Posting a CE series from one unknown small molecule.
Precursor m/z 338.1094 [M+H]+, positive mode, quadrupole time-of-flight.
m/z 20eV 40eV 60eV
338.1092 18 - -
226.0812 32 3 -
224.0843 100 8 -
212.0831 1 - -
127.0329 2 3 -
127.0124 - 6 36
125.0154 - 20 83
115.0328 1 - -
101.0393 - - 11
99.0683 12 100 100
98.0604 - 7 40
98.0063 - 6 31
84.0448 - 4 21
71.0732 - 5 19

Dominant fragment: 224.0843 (C12H15ClNO+) at low energy, 99.0683 (C5H9NO+) at high energy.
fragments	224.0843 C12H15ClNO+; 125.0154 C7H6Cl+; 101.0393 C8H5+; 99.0683 C5H9NO+; 98.0604 C5H8NO+; 98.0063 C4H4NS+; 84.0448 C4H6NO+; 71.0732 C4H9N+
formula	C16H20ClN3OS
smiles	CN1CCOC(C(NCc2cscn2)c2ccc(Cl)cc2)C1
name	[(4-chlorophenyl)(4-methylmorpholin-2-yl)methyl][(1,3-thiazol-4-yl)methyl]amine
